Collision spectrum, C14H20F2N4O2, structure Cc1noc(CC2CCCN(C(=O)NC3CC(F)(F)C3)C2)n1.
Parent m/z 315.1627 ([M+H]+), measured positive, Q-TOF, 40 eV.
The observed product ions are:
Abundant [above 30% of base peak] | 81.0704 [C6H9+] 124.0761 [C7H10NO+] 208.1085 [C10H14N3O2+]
Less abundant [5-30%] | 79.0548 83.0245 [C3H3N2O+] 108.0813 [C7H10N+] 109.0769 125.0731 126.0918 [C7H12NO+] 180.1135 [C9H14N3O+] 182.1291 [C9H16N3O+]
Collision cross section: 172.2
